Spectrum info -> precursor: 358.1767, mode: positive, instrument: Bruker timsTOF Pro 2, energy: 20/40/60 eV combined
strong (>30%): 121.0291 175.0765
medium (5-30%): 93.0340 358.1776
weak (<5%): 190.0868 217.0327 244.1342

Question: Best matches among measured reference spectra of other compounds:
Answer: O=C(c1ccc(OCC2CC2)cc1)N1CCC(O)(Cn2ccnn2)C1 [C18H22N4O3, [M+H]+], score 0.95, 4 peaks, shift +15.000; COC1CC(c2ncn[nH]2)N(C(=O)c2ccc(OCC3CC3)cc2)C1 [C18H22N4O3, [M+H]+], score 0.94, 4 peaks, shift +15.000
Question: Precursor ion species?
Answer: [M+H]+
Question: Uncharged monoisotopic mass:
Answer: 357.1689
Question: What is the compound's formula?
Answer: C19H23N3O4
Question: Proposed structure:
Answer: Cn1cc(OC2COCC2NC(=O)c2ccc(OC3CCC3)cc2)cn1
